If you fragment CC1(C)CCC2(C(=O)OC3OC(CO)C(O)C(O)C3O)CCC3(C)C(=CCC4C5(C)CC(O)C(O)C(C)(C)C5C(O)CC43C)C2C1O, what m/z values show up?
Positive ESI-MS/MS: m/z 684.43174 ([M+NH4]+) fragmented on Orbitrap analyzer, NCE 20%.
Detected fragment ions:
peakList = [(180.08678, 31), (187.14836, 19, "C14H19+"), (201.16400, 21, "C15H21+"), (205.15900, 35, "C14H21O+"), (219.17450, 11, "C15H23O+"), (221.15334, 11, "C14H21O2+"), (223.16954, 60, "C14H23O2+"), (245.15431, 12, "C16H21O2+"), (249.14902, 19, "C15H21O3+"), (259.16949, 37, "C17H23O2+"), (405.31622, 44, "C29H41O+"), (423.32715, 61, "C29H43O2+"), (433.31180, 19, "C30H41O2+"), (441.33728, 24, "C29H45O3+"), (451.32196, 71, "C30H43O3+"), (469.33237, 100, "C30H45O4+")]
